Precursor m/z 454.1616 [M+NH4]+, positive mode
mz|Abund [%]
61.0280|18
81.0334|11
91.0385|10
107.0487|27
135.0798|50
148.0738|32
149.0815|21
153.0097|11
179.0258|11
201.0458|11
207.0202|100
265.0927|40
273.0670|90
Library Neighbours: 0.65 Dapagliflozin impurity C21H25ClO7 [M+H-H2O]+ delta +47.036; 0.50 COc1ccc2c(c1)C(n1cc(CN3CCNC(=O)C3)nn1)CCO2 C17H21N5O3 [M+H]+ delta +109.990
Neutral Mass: 436.1289
Formula: C22H25ClO7
Fragments: 273.0670 C16H14ClO2+, 207.0202 C11H8ClO2+, 135.0798 C9H11O+, 107.0487 C7H7O+, 61.0280 C2H5O2+
Class: Benzenoids > Benzene and substituted derivatives > Diphenylmethanes
Name: Ertugliflozin
Smiles: CCOc1ccc(Cc2cc(C34OCC(CO)(O3)C(O)C(O)C4O)ccc2Cl)cc1
Instrument: Orbitrap ID-X
Collision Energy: NCE 45
